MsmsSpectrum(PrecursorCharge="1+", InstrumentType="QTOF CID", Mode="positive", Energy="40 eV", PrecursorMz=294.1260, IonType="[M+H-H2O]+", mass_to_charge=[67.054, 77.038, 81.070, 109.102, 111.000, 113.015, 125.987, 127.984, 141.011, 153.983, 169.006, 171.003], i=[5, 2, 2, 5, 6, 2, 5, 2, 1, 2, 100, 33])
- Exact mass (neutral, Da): 311.1288
- Formula, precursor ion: C16H21ClNO2+
- Fragment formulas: 169.006 C8H6ClO2+; 111.000 C6H4Cl+; 67.054 C5H7+
- m/z 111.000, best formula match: C6H4Cl+
- Single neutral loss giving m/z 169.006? C8H15N
- Are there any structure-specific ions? 77.038 = phenyl
- Molecular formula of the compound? C16H22ClNO3
- Degree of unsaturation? 6
- Functional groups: amide, alcohol, methoxy, benzene ring, aryl chloride
- Identify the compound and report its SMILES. COc1cc(Cl)ccc1C(=O)NCC1(O)CCCCCC1
